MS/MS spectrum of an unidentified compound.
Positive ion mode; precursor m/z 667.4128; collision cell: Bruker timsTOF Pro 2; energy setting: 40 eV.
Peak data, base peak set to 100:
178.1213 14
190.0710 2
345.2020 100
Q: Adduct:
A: [2M+Na]+
Q: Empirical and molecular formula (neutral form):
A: C15H26N6O2
Q: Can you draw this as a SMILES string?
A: CN(C)c1nnc(CNC(=O)N2CCCC2C2CCCC2O)[nH]1
